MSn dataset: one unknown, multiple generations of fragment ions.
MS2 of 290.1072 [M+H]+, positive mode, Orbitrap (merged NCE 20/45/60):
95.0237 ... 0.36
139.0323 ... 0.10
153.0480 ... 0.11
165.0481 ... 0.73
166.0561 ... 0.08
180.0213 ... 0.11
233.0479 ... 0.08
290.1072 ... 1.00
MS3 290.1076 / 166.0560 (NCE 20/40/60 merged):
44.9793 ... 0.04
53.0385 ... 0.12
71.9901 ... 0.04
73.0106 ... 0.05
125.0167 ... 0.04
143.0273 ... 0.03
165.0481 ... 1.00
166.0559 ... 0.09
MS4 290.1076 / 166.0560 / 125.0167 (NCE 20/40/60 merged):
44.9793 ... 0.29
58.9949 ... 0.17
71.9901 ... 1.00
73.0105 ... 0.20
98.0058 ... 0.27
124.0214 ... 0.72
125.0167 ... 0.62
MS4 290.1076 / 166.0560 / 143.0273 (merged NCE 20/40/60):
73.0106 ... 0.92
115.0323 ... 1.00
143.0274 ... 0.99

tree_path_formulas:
C13H16N5OS+, minus C5H6N3O gives C8H10N2S+, minus C3H5 gives C5H5N2S+
Which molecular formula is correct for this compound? C13H15N5OS
Suggested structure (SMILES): Cc1cn2c(CN(C)C(=O)c3cn[nH]c3)c(C)nc2s1
